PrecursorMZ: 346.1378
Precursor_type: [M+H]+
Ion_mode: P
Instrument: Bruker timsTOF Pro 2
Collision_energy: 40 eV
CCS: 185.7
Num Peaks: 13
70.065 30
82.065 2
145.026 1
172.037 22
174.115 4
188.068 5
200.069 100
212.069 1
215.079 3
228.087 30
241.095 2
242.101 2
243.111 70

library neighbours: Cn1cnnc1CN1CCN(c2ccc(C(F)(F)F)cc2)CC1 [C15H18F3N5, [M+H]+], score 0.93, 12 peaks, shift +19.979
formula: C15H18F3N3O3
precursor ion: C15H19F3N3O3+
fragments: 243.111 C12H14F3N2+, 200.069 C10H9F3N+, 188.068 C9H9F3N+, 174.115 C11H14N2+, 172.037 C8H5F3N+, 70.065 C4H8N+
smiles: FC(F)(F)c1ccc(N2CCN(CC(=O)NCC(=O)O)CC2)cc1
name: 2-(2-{4-[4-(trifluoromethyl)phenyl]piperazin-1-yl}acetamido)acetic acid
